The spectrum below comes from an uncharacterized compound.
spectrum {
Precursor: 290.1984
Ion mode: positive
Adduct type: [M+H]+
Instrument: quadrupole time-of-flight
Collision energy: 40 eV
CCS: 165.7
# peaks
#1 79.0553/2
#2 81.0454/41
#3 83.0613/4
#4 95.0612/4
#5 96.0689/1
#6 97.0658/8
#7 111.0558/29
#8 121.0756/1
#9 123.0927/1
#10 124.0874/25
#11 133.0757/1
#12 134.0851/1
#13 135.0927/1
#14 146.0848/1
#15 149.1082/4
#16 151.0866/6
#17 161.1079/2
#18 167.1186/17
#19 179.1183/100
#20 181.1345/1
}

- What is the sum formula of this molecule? C15H23N5O
- Structure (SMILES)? CN(Cc1cc[nH]n1)CC1CCCOC1c1nccn1C
